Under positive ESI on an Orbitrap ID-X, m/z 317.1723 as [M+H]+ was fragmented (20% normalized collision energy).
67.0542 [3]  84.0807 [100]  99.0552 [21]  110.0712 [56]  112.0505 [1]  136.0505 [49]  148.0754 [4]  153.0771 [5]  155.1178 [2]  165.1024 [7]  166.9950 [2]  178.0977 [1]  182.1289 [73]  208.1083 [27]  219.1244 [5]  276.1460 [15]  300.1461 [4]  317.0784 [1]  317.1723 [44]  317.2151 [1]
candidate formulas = C15H20N6O2 (+0.8 ppm), C20H22F2O (+3.6 ppm), C10H20F4N6O (+4.9 ppm); 15 CHNOPSFCl formulas within 5 ppm
formula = C15H20N6O2
fragments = 182.1289 C9H16N3O+; 110.0712 C5H8N3+; 84.0807 C5H10N+
groups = urea, pyrazole, pyrimidine
smiles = C1CCC(Oc2cnn(C)c2)C1NC(=O)Nc1cnc(C)nc1
name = rac-3-[(1R,2S)-2-[(1-methyl-1H-pyrazol-4-yl)oxy]cyclopentyl]-1-(2-methylpyrimidin-5-yl)urea
